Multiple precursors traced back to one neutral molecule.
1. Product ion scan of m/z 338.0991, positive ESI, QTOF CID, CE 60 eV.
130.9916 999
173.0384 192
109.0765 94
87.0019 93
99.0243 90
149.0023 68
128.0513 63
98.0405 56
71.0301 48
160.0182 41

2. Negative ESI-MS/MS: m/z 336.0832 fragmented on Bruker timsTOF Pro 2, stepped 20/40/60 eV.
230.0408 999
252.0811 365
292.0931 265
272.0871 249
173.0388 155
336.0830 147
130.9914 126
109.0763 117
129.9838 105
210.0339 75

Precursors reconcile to 337.0918 from 338.0991 as [M+H]+, 337.0905 from 336.0832 as [M-H]-.
formula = C12H17F2N3O4S
fragments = from the [M-H]- precursor, 292.0931 C11H16F2N3O2S-, 272.0871 C11H15FN3O2S-, 252.0811 C11H14N3O2S-, 230.0408 C8H9FN3O2S-, 173.0388 C6H9N2O2S-
smiles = CC(C)n1cnc(S(=O)(=O)N2CCC(F)(F)C(C(=O)O)C2)c1
